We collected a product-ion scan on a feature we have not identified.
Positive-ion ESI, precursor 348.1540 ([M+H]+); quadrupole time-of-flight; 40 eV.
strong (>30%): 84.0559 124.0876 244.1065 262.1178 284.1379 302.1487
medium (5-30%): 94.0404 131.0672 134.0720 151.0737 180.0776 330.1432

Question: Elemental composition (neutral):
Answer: C15H20F3N3O3
Question: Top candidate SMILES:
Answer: CC(C)(C(=O)O)n1ccc(NC(=O)C2CCCC(C(F)(F)F)C2)n1
